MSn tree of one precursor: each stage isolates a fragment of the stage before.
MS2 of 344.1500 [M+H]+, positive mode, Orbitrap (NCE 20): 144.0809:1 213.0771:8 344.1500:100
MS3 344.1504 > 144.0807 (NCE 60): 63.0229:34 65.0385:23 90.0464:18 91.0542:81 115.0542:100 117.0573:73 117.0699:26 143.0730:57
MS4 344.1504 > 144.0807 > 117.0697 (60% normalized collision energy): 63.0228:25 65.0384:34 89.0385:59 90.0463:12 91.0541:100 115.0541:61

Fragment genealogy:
C20H18N5O+ -(C10H8N4O)-> C10H10N+ -(CHN)-> C9H9+
Formula	C20H17N5O
Smiles	c1coc(-c2ccnc3nc(CCCc4c[nH]c5ccccc45)nn23)c1
